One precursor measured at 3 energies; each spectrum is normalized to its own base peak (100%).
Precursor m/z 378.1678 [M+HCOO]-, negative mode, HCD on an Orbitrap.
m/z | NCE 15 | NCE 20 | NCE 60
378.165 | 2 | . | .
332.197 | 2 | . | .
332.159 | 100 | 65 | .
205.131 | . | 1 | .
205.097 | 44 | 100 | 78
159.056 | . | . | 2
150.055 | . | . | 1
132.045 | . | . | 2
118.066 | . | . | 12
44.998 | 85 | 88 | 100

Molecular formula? C17H23N3O4. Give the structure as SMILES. COC(=O)N1CCc2ccc(NC(=O)NC3CCOCC3)cc2C1.
